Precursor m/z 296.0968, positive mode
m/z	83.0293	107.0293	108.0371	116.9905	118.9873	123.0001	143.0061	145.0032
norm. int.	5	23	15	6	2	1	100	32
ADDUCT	[M+H]+
CANDIDATE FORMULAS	C15H13N5S (+1.2 ppm), C14H15ClFN3O (+2.6 ppm), C12H19F2NOS2 (+6.5 ppm); 36 CHNOPSFCl formulas within 10 ppm
FORMULA	C14H15ClFN3O
FRAGMENTS	143.0061 C7H5ClF+; 108.0371 C7H5F+; 107.0293 C7H4F+
GROUPS	tertiary amine, benzene ring, aryl fluoride, aryl chloride
SMILES	Cc1nnc(CN(Cc2c(F)cccc2Cl)C2CC2)o1
NAME	N-[(2-chloro-6-fluorophenyl)methyl]-N-[(5-methyl-1,3,4-oxadiazol-2-yl)methyl]cyclopropanamine
INSTRUMENT	Bruker timsTOF Pro 2
COLLISION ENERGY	60 eV
CCS	161.3
